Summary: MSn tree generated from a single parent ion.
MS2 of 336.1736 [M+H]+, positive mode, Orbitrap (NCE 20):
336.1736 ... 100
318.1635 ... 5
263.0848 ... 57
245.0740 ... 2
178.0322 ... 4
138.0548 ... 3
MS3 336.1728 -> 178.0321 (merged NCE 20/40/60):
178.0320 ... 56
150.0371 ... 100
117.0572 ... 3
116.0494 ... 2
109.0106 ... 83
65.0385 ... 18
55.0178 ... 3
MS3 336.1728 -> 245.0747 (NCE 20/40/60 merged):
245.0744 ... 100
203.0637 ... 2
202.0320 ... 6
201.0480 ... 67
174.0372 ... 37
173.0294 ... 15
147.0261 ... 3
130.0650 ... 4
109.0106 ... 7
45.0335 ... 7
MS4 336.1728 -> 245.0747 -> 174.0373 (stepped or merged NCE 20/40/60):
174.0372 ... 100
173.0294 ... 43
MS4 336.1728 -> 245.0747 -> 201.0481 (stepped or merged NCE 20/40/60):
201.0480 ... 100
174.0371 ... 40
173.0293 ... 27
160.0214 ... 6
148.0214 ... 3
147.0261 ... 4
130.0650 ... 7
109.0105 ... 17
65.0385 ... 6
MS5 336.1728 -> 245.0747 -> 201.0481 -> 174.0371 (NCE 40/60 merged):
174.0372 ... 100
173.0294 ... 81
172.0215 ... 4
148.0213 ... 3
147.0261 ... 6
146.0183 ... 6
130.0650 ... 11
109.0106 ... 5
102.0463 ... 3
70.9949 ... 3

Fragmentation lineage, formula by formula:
C17H26N3O2S+ -(C8H18N2O)-> C9H8NOS+
C17H26N3O2S+ -(C4H13NO)-> C13H13N2OS+ -(C3H5NO)-> C10H8NS+
C17H26N3O2S+ -(C4H13NO)-> C13H13N2OS+ -(C2H4O)-> C11H9N2S+ -(CHN)-> C10H8NS+
Deduce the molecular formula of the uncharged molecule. C17H25N3O2S. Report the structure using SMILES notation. C1(=O)Nc2ccccc2SCC1CC(=O)NCCN(CC)CC.
